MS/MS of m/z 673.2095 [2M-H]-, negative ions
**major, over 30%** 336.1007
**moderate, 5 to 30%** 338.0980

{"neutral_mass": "337.1081", "formula": "C17H20ClNO4", "fragments": "336.1007 C17H19ClNO4-", "instrument": "Bruker timsTOF Pro 2", "collision_energy": "20 eV", "ccs": "254.1"}
